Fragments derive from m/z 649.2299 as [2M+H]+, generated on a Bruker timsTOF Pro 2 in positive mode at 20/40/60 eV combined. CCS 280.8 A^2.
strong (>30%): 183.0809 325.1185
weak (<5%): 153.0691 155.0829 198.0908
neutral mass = 324.1110
formula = C18H16N2O4
smiles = Cn1oc(C(=O)NCc2ccc(Oc3ccccc3)cc2)cc1=O
name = 2-methyl-3-oxo-N-[(4-phenoxyphenyl)methyl]-2,3-dihydro-1,2-oxazole-5-carboxamide
